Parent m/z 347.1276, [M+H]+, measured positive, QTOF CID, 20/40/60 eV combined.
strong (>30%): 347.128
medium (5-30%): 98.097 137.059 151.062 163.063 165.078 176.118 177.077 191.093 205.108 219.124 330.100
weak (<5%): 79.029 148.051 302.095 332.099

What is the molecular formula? C17H19ClN4O2
What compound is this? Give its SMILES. NC(=O)c1ccc(N2CCCC(COc3ccccc3Cl)C2)nn1
What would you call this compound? 6-{3-[(2-chlorophenoxy)methyl]piperidin-1-yl}pyridazine-3-carboxamide
